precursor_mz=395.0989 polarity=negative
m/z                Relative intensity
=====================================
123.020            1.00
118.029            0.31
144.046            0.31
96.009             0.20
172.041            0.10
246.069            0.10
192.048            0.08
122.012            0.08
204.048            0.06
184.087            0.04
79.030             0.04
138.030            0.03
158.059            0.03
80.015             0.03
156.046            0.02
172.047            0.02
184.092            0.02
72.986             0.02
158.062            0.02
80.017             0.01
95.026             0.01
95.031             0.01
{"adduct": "[M-H]-", "formula": "C20H17FN4O2S", "precursor_ion": "C20H16FN4O2S-", "smiles": "O=C(Nc1nnc(Cc2ccccc2)s1)C1CC(=O)N(c2ccccc2F)C1", "instrument": "Bruker timsTOF Pro 2", "collision_energy": "60 eV", "ccs": "203.5"}
